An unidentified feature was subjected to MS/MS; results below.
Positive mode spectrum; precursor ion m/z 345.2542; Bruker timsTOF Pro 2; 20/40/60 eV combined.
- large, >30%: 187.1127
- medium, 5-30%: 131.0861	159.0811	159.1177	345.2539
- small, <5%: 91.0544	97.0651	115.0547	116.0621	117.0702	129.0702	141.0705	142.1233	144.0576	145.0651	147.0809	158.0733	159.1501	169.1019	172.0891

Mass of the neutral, [M+H]+ basis: 345.2542 - 1.0073 = 344.2469 Da
Mass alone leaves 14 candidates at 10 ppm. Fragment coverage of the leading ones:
C21H32N2O2 +1.6 ppm, 100%
C11H30F2N8O2 +2.7 ppm, 62%
C16H33ClN6 +4.1 ppm, 68%
C17H28N8 +9.4 ppm, 24%
m/z 159.1501 fits C8H19N2O+ from C21H32N2O2 but has no sub-formula in C16H33ClN6.
We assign C21H32N2O2, which fits the MS/MS peaks best (+1.6 ppm; RDBE = 7).
Fragment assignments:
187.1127 C13H15O+, loss of C8H18N2O
159.1177 C12H15+, loss of C9H18N2O2
159.0811 C11H11O+, loss of C10H22N2O
142.1233 C8H16NO+, loss of C13H17NO
131.0861 C10H11+, loss of C11H22N2O2
Candidate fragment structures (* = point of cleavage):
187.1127 *C1CCCOc2cc3c(cc21)CCC3
159.0811 *CCOc1cc2c(cc1*)CCC2
142.1233 *CC1(N(C)C)CCOCC1
All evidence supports C21H32N2O2 with the connectivity c12cc3c(cc1CCC2)C(NCC1(N(C)C)CCOCC1)CCCO3.
